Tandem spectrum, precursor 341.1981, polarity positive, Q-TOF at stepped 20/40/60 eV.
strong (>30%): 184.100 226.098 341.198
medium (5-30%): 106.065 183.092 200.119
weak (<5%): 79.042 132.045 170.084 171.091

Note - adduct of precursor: [M+H]+
What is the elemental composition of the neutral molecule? C19H24N4O2
Tentative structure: O=C(NCc1ccc(Nc2ccncc2)cc1)NCC1CCOCC1
